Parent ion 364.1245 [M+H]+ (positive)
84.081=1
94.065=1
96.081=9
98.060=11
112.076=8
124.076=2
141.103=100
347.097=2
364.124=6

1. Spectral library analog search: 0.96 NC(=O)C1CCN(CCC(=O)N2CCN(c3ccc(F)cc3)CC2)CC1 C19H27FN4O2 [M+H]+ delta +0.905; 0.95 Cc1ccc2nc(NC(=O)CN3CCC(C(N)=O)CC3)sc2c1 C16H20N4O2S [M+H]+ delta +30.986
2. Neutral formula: C16H18FN5O2S
3. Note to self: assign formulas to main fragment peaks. 141.103 C7H13N2O+; 98.060 C5H8NO+; 96.081 C6H10N+
4. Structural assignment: NC(=O)C1CCN(Cc2nnc(C(=O)Nc3ccc(F)cc3)s2)CC1
5. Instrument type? Bruker timsTOF Pro 2
6. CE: stepped 20/40/60 eV
7. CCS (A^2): 193.3
